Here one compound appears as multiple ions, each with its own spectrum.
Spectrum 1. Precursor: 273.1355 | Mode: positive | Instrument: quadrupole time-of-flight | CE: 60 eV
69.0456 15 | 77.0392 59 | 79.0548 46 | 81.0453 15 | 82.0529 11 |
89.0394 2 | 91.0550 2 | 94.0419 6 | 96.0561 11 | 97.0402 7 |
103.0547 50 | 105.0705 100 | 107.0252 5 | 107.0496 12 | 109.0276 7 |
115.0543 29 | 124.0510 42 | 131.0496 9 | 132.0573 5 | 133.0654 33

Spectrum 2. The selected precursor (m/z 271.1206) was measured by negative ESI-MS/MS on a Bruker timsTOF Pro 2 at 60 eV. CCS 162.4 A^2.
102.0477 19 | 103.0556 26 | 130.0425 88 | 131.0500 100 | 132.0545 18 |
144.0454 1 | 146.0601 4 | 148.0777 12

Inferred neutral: 272.1282 from 273.1355 as [M+H]+; 272.1279 from 271.1206 as [M-H]-
Q: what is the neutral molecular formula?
C14H16N4O2
Determine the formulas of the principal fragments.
from the [M+H]+ precursor, 124.0510 C5H6N3O+, 105.0705 C8H9+, 103.0547 C8H7+, 79.0548 C6H7+, 77.0392 C6H5+
Which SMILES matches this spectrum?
Cn1cc(NC(=O)NC2CCc3c(O)cccc32)cn1
